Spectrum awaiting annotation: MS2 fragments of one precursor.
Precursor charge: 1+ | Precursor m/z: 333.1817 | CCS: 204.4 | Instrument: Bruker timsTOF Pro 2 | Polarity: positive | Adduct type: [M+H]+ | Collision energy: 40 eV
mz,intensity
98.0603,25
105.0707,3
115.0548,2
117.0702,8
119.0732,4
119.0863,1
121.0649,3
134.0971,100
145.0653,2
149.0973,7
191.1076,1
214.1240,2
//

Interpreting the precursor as [M+H]+ gives M = 333.1817 - 1.0073, i.e. 332.1744 Da.
Mass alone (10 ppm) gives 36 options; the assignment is C18H24N2O4, error +2.5 ppm, RDBE 8.
Fragment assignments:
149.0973 C10H13O+, loss of C8H12N2O3
134.0971 C9H12N+, loss of C9H13NO4
117.0702 C9H9+, loss of C9H16N2O4
98.0603 C5H8NO+, loss of C13H17NO3
Formula C18H24N2O4 - structure CCOC(=O)C(Cc1ccc(C)cc1)NC(=O)C1CCCC(=O)N1.
